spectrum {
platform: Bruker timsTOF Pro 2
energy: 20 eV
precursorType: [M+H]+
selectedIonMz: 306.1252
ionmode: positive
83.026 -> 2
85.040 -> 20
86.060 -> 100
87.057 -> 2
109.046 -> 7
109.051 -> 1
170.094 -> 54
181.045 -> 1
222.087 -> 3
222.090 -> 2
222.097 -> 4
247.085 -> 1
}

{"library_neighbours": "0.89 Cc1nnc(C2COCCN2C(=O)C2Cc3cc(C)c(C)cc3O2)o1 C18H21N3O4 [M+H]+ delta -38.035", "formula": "C15H16FN3O3", "diagnostic_ions": "109.046 = fluorobenzyl", "smiles": "c1(CC(=O)N2CCOCC2c2nnc(C)o2)ccc(F)cc1"}
